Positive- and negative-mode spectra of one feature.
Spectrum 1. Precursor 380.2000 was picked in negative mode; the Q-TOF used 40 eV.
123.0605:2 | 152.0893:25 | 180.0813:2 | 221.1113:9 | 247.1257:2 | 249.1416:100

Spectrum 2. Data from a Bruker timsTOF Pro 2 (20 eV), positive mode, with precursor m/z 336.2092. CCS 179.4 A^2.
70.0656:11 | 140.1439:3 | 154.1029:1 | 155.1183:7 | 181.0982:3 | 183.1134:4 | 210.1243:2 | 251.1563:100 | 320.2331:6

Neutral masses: 335.2018 from 380.2000 as [M+HCOO]-, 335.2019 from 336.2092 as [M+H]+.
Formula: C18H26FN3O2
Fragments: from the [M+HCOO]- precursor, 249.1416 C14H18FN2O-; 221.1113 C12H14FN2O-; 152.0893 C9H11FN-
Smiles: CC(C)NC(=O)N1CCCC1C(=O)NCCCc1cccc(F)c1
